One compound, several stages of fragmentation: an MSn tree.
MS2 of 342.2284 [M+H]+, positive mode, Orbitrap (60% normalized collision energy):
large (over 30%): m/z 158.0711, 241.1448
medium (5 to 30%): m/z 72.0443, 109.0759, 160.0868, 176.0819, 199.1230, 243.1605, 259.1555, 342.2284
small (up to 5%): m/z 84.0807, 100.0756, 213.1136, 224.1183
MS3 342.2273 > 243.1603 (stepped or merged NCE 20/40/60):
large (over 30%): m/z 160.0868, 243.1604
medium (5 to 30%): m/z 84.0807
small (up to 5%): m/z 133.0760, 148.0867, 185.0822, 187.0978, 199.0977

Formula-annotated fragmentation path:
C19H28N5O+ -(C5H9NO)-> C14H19N4+
Formula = C19H27N5O
Name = N,N-DIETHYL-5,7-DIMETHYL-4-(PIPERIDIN-1-YL)PYRIDO[2,3-D]PYRIMIDINE-2-CARBOXAMIDE
Smiles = CCN(CC)C(=O)c1nc(N2CCCCC2)c2c(C)cc(C)nc2n1
